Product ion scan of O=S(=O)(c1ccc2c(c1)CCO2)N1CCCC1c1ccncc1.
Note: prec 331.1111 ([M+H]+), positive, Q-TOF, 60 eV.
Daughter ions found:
strong, over 30%: 80.049 [C5H6N+] 93.058 [C6H7N+] 119.061 [C7H7N2+] 145.077 [C9H9N2+] 147.092 [C9H11N2+]. medium, 5 to 30%: 79.042 [C5H5N+] 91.054 [C7H7+] 92.050 [C6H6N+] 104.050 [C7H6N+] 105.047 106.065 [C7H8N+] 118.066 [C8H8N+] 120.081 [C8H10N+] 130.066 [C9H8N+] 131.061 [C8H7N2+] 132.069 [C8H8N2+]. weak, up to 5%: 77.039 [C6H5+] 117.058 [C8H7N+] 118.053 [C7H6N2+] 135.044.
Ion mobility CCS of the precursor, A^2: 181.2
